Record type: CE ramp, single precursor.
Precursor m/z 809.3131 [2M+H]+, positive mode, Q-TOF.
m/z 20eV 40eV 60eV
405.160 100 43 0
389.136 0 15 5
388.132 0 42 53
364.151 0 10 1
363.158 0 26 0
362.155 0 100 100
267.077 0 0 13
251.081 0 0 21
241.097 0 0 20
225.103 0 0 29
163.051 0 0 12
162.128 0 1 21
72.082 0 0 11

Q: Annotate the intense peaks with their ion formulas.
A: 225.103 C14H13N2O+; 72.082 C4H10N+
Q: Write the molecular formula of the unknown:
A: C19H24N4O4S
Q: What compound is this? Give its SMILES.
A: CCN(CC)S(=O)(=O)c1ccc(CNC(=O)c2cccc(NC(N)=O)c2)cc1
